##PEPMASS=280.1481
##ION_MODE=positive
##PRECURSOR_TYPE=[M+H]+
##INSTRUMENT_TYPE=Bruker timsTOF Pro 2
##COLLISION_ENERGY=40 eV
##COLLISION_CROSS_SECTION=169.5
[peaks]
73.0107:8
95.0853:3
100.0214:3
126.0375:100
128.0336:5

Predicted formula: C14H21N3OS. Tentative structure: N(C(=O)NCC1CC=CCC1)C(C)c1nc(C)cs1.
